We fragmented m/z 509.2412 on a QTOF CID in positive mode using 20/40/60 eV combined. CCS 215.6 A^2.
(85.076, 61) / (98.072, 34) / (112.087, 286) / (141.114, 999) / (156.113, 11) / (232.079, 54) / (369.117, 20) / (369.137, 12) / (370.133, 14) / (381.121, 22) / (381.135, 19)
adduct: [2M+H]+
formula: C14H14N4O
smiles: Cc1cc(-c2nc(CCc3ccccc3)no2)n[nH]1
